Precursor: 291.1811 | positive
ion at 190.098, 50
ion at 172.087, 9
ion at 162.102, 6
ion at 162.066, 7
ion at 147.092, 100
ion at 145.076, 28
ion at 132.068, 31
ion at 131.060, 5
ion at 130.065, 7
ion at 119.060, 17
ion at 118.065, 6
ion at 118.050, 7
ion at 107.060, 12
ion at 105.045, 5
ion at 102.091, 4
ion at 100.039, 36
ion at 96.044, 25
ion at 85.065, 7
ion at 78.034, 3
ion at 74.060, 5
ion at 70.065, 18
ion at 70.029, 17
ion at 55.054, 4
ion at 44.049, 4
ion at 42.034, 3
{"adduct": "[M+H]+", "candidate_formulas": "C15H30OS2 (+0.1 ppm), C15H22N4O2 (-1.6 ppm), C8H19FN10O (+3.8 ppm), C8H22N10S (-3.9 ppm); 7 CHNOPSFCl formulas within 5 ppm", "formula": "C15H22N4O2", "precursor_ion": "C15H23N4O2+", "fragments": "190.098 C10H12N3O+; 147.092 C9H11N2+; 100.039 C4H6NO2+", "smiles": "COC1CCN(C(=O)NC2CCN(c3ccccn3)C2)C1", "name": "(3S)-3-methoxy-N-[1-(pyridin-2-yl)pyrrolidin-3-yl]pyrrolidine-1-carboxamide", "instrument": "Orbitrap ID-X", "collision_energy": "60% (normalized)"}
